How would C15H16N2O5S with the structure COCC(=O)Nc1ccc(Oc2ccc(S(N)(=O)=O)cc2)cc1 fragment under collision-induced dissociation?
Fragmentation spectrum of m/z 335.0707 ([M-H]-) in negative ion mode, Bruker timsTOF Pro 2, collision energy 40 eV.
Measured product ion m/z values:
77.966|8.3 "NO2S-"
79.982|11.3 "H2NO2S-"
107.038|34.1 "C6H5NO-"
108.023|2.8
134.025|100.0 "C7H4NO2-"
155.005|9.9 "C6H5NO2S-"
164.071|3.1 "C9H10NO2-"
172.006|4.5 "C6H6NO3S-"
172.077|9.2
179.059|11.6
198.055|2.5
236.039|5.3
255.091|16.5 "C15H13NO3-"
262.041|13.9 "C12H10N2O3S-"
263.049|8.6 "C12H11N2O3S-"
335.071|26.6 "C15H15N2O5S-"
Ion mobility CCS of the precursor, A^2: 193.9
